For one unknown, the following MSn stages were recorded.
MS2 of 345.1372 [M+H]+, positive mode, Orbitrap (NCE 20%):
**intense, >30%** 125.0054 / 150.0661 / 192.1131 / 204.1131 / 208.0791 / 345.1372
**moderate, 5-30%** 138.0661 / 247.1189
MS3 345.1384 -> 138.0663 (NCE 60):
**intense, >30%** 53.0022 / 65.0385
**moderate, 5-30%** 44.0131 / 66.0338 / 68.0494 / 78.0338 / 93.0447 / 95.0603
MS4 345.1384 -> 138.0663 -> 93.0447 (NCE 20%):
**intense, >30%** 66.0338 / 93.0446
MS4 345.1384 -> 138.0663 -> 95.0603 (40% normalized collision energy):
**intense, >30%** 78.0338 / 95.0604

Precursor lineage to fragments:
C17H21N4O2S+ -(C11H13NOS)-> C6H8N3O+ -(CH3NO)-> C5H5N2+
C17H21N4O2S+ -(C11H13NOS)-> C6H8N3O+ -(CHNO)-> C5H7N2+
{"formula": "C17H20N4O2S", "smiles": "C1C(C(C)NC(=O)c2ccc(C)nn2)CN1C(=O)c1ccc(C)s1"}
